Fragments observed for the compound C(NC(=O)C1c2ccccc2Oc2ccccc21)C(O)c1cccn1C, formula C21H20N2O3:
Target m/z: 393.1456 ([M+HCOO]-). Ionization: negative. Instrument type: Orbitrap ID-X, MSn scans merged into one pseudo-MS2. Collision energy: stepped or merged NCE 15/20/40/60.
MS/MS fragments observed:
41.998;100 [CNO-]
165.066;73 [C8H9N2O2-]
181.066;67 [C13H9O-]
44.998;60
347.139;29 [C21H19N2O3-]
137.072;18 [C7H9N2O-]
180.058;11 [C13H8O-]
152.063;4 [C12H8-]
153.070;3 [C12H9-]
66.035;3 [C4H4N-]
